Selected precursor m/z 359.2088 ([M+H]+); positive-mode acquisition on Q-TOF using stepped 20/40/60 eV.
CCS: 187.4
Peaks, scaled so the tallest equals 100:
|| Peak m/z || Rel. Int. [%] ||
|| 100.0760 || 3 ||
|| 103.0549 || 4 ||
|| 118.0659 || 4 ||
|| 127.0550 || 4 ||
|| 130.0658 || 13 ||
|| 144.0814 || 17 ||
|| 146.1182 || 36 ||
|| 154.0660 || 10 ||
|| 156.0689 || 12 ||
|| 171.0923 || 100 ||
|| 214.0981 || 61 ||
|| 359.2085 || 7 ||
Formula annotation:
C19H26N4O3
Proposed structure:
CCOCC1CN(C(=O)NCc2ccccc2-n2ccc(C)n2)CCO1
